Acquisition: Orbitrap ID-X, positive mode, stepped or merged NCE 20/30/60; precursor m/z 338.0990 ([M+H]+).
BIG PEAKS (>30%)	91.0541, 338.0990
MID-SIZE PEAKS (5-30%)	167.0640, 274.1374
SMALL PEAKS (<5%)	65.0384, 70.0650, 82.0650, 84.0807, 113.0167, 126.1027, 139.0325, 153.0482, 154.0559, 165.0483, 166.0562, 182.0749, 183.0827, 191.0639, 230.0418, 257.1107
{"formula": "C15H19N3O2S2", "smiles": "c1ccccc1CS(=O)(=O)NCC1CCCN1c1nccs1"}
